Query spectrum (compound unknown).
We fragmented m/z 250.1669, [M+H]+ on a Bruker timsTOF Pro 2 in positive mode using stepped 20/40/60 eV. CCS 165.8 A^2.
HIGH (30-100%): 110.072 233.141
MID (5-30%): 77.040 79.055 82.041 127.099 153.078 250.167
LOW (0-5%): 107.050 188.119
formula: C12H19N5O
smiles: CCn1ncc(CNC(=O)C2CC(N)C3CC23)n1
